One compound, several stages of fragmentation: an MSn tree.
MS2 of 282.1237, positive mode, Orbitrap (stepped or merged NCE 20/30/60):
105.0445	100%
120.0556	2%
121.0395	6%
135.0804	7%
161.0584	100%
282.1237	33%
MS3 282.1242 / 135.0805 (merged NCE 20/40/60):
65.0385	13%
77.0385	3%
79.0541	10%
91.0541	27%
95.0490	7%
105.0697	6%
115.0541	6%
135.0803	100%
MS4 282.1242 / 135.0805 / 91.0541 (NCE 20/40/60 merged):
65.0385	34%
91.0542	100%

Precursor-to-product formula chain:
C16H16N3O2+, minus C7H5N3O gives C9H11O+, minus C2H4O gives C7H7+
Which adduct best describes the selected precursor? [M+H]+. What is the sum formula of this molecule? C16H15N3O2. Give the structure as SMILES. Cc1cc(C)cc(OCc2nc(-c3cccnc3)no2)c1.
